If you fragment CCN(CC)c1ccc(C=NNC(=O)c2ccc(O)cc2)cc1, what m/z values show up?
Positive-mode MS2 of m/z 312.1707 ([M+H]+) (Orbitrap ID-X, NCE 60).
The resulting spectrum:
79.0538 : 7 [C6H7+]
91.0539 : 5 [C7H7+]
105.0695 : 9 [C8H9+]
118.0649 : 7 [C8H8N+]
119.0727 : 7 [C8H9N+]
120.0805 : 9 [C8H10N+]
121.0281 : 36 [C7H5O2+]
131.0601 : 100 [C8H7N2+]
133.0885 : 9 [C9H11N+]
145.0760 : 11 [C9H9N2+]
146.0838 : 9 [C9H10N2+]
147.0916 : 6 [C9H11N2+]
159.0917 : 13 [C10H11N2+]
161.1074 : 12 [C10H13N2+]
173.1076 : 5 [C11H13N2+]
175.1233 : 30 [C11H15N2+]
